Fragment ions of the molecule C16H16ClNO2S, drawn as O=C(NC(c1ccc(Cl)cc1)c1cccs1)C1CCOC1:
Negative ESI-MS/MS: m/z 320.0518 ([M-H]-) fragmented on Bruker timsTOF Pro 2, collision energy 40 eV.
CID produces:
over 30%: 82.9963
5 to 30%: 131.0176, 114.0563
up to 5%: 213.0293
CCS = 176.2
